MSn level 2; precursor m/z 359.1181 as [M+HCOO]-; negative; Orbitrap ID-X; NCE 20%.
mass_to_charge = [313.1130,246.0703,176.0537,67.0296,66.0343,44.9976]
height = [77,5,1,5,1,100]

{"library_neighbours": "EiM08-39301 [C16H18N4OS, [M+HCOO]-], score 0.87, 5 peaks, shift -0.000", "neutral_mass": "314.1201", "candidate_formulas": "C16H18N4OS (-0.7 ppm), C8H22N6O3S2 (+1.3 ppm), C13H16F2N4O3 (+2.7 ppm), C13H24F2O2S2 (+4.2 ppm); 22 CHNOPSFCl formulas within 5 ppm", "formula": "C16H18N4OS", "fragments": "313.1130 C16H17N4OS-; 246.0703 C12H12N3OS-; 67.0296 C3H3N2-", "name": "N-[2-(1H-pyrazol-1-yl)ethyl]-3-(1H-pyrrol-1-yl)-3-(thiophen-3-yl)propanamide", "smiles": "O=C(CC(c1ccsc1)n1cccc1)NCCn1cccn1"}
